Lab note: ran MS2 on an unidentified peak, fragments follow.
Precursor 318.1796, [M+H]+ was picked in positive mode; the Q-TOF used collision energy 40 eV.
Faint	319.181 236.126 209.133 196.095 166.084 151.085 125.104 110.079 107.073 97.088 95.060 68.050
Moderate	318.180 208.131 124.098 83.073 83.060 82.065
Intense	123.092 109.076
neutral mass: 317.1715
precursor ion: C15H23F3N3O+
fragments: 123.092 C7H11N2+, 109.076 C6H9N2+, 82.065 C5H8N+
formula: C15H22F3N3O
rdbe: 5
groups: amide; piperidine; pyrazole; trifluoromethyl
smiles: Cn1cc(C(C)(C)C(=O)N2CCCC(CC(F)(F)F)C2)cn1
